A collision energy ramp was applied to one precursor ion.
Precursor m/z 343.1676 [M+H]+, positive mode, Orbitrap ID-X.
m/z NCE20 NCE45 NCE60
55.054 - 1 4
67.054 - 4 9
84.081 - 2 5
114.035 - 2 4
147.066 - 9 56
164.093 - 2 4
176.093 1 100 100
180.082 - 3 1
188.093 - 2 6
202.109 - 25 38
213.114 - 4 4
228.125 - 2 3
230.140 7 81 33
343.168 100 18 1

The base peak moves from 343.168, C17H20FN6O+, at the lowest energy to 176.093, C8H10N5+, at the highest.
Base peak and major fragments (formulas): 230.140 C12H16N5+; 202.109 C10H12N5+; 176.093 C8H10N5+; 147.066 C7H7N4+. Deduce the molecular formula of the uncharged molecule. C17H19FN6O. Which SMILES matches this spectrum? Cc1nc(N2CCC(COc3ccc(F)cn3)C2)c2cnn(C)c2n1.
